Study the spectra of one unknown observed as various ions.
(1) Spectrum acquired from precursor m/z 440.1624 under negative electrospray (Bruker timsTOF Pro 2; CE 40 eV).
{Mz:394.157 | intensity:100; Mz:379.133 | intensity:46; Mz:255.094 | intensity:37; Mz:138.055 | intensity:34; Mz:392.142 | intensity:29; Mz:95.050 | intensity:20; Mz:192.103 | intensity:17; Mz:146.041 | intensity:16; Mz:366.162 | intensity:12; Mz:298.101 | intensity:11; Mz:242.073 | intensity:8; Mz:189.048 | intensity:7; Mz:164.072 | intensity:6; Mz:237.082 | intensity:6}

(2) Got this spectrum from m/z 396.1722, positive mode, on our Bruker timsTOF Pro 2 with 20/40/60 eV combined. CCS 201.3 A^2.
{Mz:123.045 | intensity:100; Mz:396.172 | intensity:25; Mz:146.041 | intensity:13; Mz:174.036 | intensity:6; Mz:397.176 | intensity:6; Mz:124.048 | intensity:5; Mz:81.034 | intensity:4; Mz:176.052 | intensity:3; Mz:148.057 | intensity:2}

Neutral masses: 395.1642 from 440.1624 as [M+HCOO]-, 395.1649 from 396.1722 as [M+H]+.
FORMULA: C22H22FN3O3
FRAGMENTS: from the [M+HCOO]- precursor, 394.157 C22H21FN3O3-, 255.094 C15H12FN2O-, 192.103 C11H14NO2-, 138.055 C7H8NO2-, 95.050 C6H7O-
SMILES: Cc1cc(C(=O)NC2CCN(C(=O)c3cnc4ccc(F)cc4c3)CC2)c(C)o1
